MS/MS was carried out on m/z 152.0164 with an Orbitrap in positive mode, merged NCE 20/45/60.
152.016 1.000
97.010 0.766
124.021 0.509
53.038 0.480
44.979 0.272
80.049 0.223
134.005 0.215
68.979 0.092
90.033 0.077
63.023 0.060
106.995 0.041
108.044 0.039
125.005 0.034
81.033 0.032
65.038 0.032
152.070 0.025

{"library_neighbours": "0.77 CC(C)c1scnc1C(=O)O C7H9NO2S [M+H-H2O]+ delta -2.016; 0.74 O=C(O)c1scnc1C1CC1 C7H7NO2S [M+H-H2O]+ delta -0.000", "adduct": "[M+H-H2O]+", "candidate_formulas": "C7H7NO2S (-0.4 ppm), C5HF2N5 (-1.9 ppm)", "formula": "C7H7NO2S", "precursor_ion": "C7H6NOS+", "smiles": "O=C(O)c1ncsc1C1CC1"}
